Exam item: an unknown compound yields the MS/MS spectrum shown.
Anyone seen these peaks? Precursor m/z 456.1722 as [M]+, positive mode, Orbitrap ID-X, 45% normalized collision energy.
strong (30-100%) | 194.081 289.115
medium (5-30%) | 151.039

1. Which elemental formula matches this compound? C28H27NO3P+
2. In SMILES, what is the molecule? COc1cc(C(=O)NCC[P+](c2ccccc2)(c2ccccc2)c2ccccc2)ccc1O
